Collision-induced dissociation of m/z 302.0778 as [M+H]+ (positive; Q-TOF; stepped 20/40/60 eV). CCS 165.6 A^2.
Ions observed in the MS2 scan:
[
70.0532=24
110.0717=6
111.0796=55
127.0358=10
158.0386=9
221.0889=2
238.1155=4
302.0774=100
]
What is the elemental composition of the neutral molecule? C12H13F2N3O2S. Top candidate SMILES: Cc1n[nH]c(C)c1NS(=O)(=O)Cc1c(F)cccc1F. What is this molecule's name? 1-(2,6-difluorophenyl)-N-(3,5-dimethyl-1H-pyrazol-4-yl)methanesulfonamide.
